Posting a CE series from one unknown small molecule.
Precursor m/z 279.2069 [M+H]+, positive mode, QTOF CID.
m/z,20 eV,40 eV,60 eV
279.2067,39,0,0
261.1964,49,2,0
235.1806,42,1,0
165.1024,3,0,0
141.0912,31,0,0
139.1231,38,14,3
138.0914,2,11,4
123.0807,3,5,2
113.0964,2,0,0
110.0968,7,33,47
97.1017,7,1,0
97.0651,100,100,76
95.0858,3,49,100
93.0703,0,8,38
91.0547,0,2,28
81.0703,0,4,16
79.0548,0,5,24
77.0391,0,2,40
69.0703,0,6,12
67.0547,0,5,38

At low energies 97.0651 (C6H9O+) dominates the spectrum; 95.0858 (C7H11+) does so at high energies.
Q: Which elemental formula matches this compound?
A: C16H26N2O2
Q: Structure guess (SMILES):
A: CC1OC(C)C(C(=O)NCC2(C#N)CCCCC2)C1C
